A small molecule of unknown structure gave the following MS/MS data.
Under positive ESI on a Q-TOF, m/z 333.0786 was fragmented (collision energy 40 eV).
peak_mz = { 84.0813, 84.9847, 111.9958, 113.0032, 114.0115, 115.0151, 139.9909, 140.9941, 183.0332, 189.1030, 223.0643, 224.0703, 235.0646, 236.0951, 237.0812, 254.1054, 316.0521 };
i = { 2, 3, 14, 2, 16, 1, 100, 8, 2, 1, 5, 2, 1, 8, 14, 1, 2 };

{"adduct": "[M+H]+", "formula": "C12H17ClN4O3S", "groups": "amide; sulfonamide; pyridine; piperidine; aryl chloride", "smiles": "c1(Cl)cnccc1C(=O)N1CCCC(CNS(N)(=O)=O)C1"}
